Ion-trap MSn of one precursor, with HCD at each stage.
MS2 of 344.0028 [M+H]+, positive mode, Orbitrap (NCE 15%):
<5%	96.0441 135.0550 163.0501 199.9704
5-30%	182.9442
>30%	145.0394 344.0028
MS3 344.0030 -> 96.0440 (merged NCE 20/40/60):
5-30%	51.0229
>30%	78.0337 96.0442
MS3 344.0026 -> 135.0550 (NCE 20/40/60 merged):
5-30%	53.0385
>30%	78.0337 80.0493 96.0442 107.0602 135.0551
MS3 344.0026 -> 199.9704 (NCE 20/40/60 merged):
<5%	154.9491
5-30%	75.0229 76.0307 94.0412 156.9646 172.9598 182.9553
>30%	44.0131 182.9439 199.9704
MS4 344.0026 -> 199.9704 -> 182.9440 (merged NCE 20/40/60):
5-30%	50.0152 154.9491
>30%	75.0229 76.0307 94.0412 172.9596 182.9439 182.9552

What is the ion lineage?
C15H11BrN3O2+ -(C8H4N2O)-> C7H7BrNO+ -(H3N)-> C7H4BrO+
- Formula: C15H10BrN3O2
- Chemical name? 2-BROMO-N-[3-(PYRIDIN-2-YL)-1,2-OXAZOL-5-YL]BENZAMIDE
- Propose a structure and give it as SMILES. O=C(Nc1cc(-c2ccccn2)no1)c1ccccc1Br
